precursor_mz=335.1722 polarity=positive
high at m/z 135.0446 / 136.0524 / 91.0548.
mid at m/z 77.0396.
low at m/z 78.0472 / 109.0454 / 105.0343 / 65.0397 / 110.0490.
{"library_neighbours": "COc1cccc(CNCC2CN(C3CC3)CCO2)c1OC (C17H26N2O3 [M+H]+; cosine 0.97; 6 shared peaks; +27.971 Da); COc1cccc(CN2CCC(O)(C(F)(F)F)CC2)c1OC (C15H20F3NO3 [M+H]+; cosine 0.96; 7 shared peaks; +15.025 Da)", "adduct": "[M+H]+", "neutral_mass": "334.1641", "candidate_formulas": "C16H22N4O4 (+2.4 ppm), C16H23ClN6 (-7.0 ppm), C13H23F5N2O2 (-9.1 ppm); 34 CHNOPSFCl formulas within 10 ppm", "formula": "C16H22N4O4", "smiles": "COCCn1ccc(NC(=O)NCc2cccc(OC)c2OC)n1", "instrument": "Bruker timsTOF Pro 2", "collision_energy": "60 eV", "ccs": "178.3"}
